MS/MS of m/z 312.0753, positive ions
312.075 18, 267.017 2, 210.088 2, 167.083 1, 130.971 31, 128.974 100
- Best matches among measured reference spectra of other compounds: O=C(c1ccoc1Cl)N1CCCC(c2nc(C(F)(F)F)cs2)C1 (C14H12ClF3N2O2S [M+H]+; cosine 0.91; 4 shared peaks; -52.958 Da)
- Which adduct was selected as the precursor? [M+H]+
- Candidate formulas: C13H14ClN3O4 (+2.4 ppm), C10H16F2N3O2PS (+3.6 ppm), C12H9N9S (-6.9 ppm), C7H14F4N3O4P (+7.1 ppm), C17H14NO3P (-10.0 ppm); 60 CHNOPSFCl formulas within 10 ppm
- Elemental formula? C13H14ClN3O4
- Which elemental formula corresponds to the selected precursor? C13H15ClN3O4+
- Annotate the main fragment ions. 128.974 C5H2ClO2+
- Compound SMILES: CCN1C(=O)C2CN(C(=O)c3ccoc3Cl)CCN2C1=O
- MS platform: Bruker timsTOF Pro 2
- Collision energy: 20 eV
- Collision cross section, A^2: 166.0
